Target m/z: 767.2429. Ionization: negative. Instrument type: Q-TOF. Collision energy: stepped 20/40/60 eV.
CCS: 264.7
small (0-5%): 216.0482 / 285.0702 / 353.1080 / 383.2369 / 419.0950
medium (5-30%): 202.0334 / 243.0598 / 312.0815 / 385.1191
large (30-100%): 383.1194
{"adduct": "[2M-H]-", "formula": "C19H20N4O3S", "smiles": "c12nc(-c3cc(C)sc3C)cc(C(=O)NC3CN(C(C)=O)C3)c1c(C)no2"}
